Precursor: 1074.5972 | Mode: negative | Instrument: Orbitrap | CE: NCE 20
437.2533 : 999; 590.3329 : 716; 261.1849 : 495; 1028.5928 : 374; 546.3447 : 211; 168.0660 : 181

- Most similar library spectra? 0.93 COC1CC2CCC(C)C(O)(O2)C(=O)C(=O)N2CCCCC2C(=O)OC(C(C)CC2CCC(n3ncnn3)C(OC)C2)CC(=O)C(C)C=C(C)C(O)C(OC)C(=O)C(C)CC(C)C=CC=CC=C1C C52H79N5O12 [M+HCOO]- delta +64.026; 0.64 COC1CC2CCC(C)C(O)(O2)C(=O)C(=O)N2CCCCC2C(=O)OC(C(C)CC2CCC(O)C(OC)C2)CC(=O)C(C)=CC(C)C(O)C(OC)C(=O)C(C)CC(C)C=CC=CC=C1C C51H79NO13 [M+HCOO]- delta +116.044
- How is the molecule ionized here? [M+HCOO]-
- Molecular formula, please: C56H87NO16
- Compound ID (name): Temsirolimus
- Molecular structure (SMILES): CC(CO)(CO)C(=O)OC1CCC(CC(C)C2CC(=O)C(C)C=C(C)C(O)C(OC)C(=O)C(C)CC(C)C=CC=CC=C(C)C(OC)CC3CCC(C)C(O)(O3)C(=O)C(=O)N3CCCCC3C(=O)O2)CC1OC
